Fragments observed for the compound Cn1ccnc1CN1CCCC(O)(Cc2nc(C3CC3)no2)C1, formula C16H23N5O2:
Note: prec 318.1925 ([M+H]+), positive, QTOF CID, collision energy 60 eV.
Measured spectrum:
strong (over 30%): m/z 95.061 [C5H7N2+] / 112.076 [C6H10NO+] / 106.065 [C7H8N+]
medium (5 to 30%): m/z 96.081 [C6H10N+] / 78.034 [C5H4N+] / 110.097 [C7H12N+] / 107.050 [C7H7O+] / 83.060 [C4H7N2+] / 151.077 / 79.054 [C6H7+] / 77.038
weak (up to 5%): m/z 80.050 [C5H6N+] / 136.080 / 135.045 / 108.081 [C7H10N+] / 126.091 [C7H12NO+]
CCS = 176.8
